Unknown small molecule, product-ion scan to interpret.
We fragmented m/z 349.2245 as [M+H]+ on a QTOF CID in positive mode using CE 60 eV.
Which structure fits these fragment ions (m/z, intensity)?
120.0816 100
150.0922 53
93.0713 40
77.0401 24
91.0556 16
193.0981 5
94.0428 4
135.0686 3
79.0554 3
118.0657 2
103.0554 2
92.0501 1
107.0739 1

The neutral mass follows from [M+H]+ as 349.2245 - 1.0073 = 348.2172 Da.
Formula: C18H28N4O3, +3.1 ppm, RDBE 7 (one of 20 candidates at 10 ppm).
Identify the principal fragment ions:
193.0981 C10H13N2O2+, loss of C8H16N2O
150.0922 C9H12NO+, loss of C9H17N3O2
120.0816 C8H10N+, loss of C10H19N3O3
91.0556 C7H7+, loss of C11H22N4O3
So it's COc1c(C)cnc(CNC(=O)NCCC(=O)NC2CCCC2)c1C, which fits C18H28N4O3.
